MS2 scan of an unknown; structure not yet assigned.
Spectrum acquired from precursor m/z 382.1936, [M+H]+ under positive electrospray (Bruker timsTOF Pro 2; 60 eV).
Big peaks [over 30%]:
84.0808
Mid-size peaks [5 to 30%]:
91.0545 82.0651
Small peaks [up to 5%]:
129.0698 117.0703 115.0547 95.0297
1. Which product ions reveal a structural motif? 91.0545 = benzyl/tropylium
2. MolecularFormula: C22H24FN3O2
3. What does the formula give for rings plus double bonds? 12
4. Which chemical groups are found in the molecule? tertiary amine, benzene ring, pyrrolidine, aryl fluoride
5. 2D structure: Fc1ccc(OCc2noc(CN3CCCC3CCc3ccccc3)n2)cc1
